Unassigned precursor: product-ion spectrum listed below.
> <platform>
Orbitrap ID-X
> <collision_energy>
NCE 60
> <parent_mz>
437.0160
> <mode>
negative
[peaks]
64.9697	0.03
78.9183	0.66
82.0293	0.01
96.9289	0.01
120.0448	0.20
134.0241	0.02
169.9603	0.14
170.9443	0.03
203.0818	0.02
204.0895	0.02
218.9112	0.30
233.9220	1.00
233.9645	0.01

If [M-H]- is correct, the neutral compound is 437.0160 + 1.0073 = 438.0233 Da.
Elemental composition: C18H19BrN2O4S, -3.7 ppm, RDBE 10.
Annotated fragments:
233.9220 C6H5BrNO2S-, loss of C12H13NO2
218.9112 C6H4BrO2S-, loss of C12H14N2O2
120.0448 C7H6NO-, loss of C11H12BrNO3S
78.9183 Br-, loss of C18H18N2O4S; bromide
64.9697 HO2S-, loss of C18H17BrN2O2
Matched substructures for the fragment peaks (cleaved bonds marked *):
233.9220 *NS(=O)(=O)c1ccc(Br)cc1
218.9112 *S(=O)(=O)c1ccc(Br)cc1
120.0448 *N(*)c1ccc(OC)cc1
The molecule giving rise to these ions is COc1ccc(N2CC(CNS(=O)(=O)c3ccc(Br)cc3)CC2=O)cc1 (C18H19BrN2O4S).
